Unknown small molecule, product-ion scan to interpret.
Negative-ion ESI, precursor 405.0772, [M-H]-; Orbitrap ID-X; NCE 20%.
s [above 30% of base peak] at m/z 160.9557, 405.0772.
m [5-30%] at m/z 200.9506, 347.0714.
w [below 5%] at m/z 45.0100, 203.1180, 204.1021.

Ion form [M-H]-; neutral M computed as 405.0772 + 1.0073 = 406.0845.
Exam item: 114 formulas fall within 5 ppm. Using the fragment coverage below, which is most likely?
C15H19FN2O8S -0.3 ppm, 99%
C14H21Cl2N6O2P +1.0 ppm, 99%
C20H20Cl2N2O3 -1.5 ppm, 99%
Fragment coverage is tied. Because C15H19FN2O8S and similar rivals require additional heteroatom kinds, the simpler C20H20Cl2N2O3 is chosen (-1.5 ppm; RDBE 11).
Formulas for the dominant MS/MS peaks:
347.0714 C18H17Cl2N2O-, loss of C2H2O2
203.1180 C12H15N2O-, loss of C8H4Cl2O2
200.9506 C8H3Cl2O2-, loss of C12H16N2O
160.9557 C6H3Cl2O-, loss of C14H16N2O2
These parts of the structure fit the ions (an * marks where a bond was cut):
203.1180 *Nc1ccc(C(=O)N2CCCCC2)cc1
200.9506 *C(=O)COc1ccc(Cl)cc1Cl
160.9557 *Oc1ccc(Cl)cc1Cl
Note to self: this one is O=C(COc1ccc(Cl)cc1Cl)Nc1ccc(C(=O)N2CCCCC2)cc1, C20H20Cl2N2O3.
